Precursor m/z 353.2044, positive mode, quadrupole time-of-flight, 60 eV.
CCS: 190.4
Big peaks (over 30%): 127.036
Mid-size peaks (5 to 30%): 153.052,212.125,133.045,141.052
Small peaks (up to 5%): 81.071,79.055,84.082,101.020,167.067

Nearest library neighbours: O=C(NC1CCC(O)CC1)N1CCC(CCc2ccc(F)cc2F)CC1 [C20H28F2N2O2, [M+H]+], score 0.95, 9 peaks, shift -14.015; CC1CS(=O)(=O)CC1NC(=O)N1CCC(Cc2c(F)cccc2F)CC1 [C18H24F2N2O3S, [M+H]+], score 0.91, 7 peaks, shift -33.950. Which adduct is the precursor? [M+H]+. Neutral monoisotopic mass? 352.1962. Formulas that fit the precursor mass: C19H26F2N2O2 (+2.5 ppm), C16H33ClN2O2S (+5.7 ppm), C17H25F5N2 (+9.5 ppm); 35 CHNOPSFCl formulas within 10 ppm. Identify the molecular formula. C19H26F2N2O2. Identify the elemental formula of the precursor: C19H27F2N2O2+. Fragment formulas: 212.125 C12H16F2N+; 153.052 C9H7F2+; 141.052 C8H7F2+; 133.045 C9H6F+; 127.036 C7H5F2+; 81.071 C6H9+. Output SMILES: O=C(NC1CCC(O)CC1)N1CCC(Cc2c(F)cccc2F)CC1. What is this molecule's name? 4-[(2,6-difluorophenyl)methyl]-N-[(1r,4r)-4-hydroxycyclohexyl]piperidine-1-carboxamide.
